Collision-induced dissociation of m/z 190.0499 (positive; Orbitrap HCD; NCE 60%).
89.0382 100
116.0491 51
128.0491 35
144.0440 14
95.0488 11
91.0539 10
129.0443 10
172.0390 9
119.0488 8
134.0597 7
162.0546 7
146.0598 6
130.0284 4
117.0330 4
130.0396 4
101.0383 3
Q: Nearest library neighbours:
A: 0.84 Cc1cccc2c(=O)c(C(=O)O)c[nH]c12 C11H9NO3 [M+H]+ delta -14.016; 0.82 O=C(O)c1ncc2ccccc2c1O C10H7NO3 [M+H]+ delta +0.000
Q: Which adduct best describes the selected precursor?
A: [M+H]+
Q: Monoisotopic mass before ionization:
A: 189.0426
Q: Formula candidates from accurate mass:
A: C10H7NO3 (+0.2 ppm), C8H9F2NS (+1.3 ppm), C5H8ClN5O (+4.7 ppm), C5H10F3NOS (-4.7 ppm)
Q: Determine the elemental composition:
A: C10H7NO3
Q: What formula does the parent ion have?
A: C10H8NO3+
Q: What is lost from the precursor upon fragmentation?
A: CH2O2 (formic acid (or H2O + CO)) to 144.0440
Q: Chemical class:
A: Isoquinolines and derivatives
Q: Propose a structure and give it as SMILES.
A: O=C(O)c1c[nH]c(=O)c2ccccc12
